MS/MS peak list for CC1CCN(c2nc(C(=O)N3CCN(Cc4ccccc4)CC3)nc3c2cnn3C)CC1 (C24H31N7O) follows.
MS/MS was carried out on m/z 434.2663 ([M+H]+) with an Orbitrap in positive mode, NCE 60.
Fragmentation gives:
55.054 5
83.085 3
91.054 100
98.096 5
148.061 7
230.140 7
246.135 3
248.150 64
257.151 3
301.177 15
327.192 6
416.255 4
